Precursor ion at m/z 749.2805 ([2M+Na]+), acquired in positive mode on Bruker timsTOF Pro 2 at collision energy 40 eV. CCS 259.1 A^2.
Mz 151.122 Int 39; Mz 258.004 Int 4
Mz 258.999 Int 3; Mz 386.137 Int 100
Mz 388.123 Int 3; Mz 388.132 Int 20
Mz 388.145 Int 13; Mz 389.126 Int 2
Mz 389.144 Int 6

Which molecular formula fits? C17H22ClN5O2
Enter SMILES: N(Cc1nc(-c2cccc(Cl)c2)no1)C(=O)N1CCCN(CC)CC1
